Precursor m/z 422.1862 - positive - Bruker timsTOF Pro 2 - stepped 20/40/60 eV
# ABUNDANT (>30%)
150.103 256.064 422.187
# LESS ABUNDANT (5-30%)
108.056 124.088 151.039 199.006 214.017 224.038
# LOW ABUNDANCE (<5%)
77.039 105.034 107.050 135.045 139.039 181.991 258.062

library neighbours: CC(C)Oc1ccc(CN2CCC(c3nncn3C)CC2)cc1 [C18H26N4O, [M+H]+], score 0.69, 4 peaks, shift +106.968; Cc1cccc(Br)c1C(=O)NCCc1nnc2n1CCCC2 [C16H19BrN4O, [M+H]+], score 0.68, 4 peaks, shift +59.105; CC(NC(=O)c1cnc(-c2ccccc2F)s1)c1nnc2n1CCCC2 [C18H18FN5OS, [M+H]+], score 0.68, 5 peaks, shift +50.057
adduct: [M+H]+
formula: C19H27N5O4S
precursor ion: C19H28N5O4S+
diagnostic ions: 135.045 = methylenedioxybenzyl or methoxybenzoyl; 105.034 = benzoyl; 77.039 = phenyl
smiles: COc1ccc(C(=O)NC(C)c2nnc3n2CCCC3)cc1S(=O)(=O)NC(C)C
name: 4-methoxy-3-[(propan-2-yl)sulfamoyl]-N-(1-{5H,6H,7H,8H-[1,2,4]triazolo[4,3-a]pyridin-3-yl}ethyl)benzamide
